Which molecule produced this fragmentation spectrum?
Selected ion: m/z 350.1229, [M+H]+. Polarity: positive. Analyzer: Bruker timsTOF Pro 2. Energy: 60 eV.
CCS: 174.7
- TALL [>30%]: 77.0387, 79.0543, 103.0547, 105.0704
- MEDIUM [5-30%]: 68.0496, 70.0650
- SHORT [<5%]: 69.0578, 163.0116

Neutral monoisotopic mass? 349.1148
Formula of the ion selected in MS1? C18H21FNO3S+
Suggest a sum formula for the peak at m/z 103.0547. C8H7+
What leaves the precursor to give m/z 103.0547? C10H14FNO3S
Suggest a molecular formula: C18H20FNO3S
Count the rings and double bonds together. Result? 9
Suggested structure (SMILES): CCc1cccc(S(=O)(=O)N2CCC(Oc3ccccc3F)C2)c1
